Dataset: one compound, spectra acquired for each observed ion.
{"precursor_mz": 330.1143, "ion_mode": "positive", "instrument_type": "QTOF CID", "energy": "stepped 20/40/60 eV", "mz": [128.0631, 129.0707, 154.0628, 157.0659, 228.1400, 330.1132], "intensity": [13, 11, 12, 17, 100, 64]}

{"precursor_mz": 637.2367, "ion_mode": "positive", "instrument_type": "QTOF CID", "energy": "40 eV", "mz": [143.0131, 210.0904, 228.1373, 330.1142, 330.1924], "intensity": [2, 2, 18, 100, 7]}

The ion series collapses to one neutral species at 307.1251 from 330.1143 as [M+Na]+, 307.1237 from 637.2367 as [2M+Na]+.
Which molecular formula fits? C16H21NO3S
Give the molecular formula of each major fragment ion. from the [M+Na]+ precursor, 228.1400 C15H18NO+, 154.0628 C9H9NNa+
Deduced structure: S(C)(=O)(=O)CC(C)N(C)C(=O)c1ccc2c(c1)CCC=C2
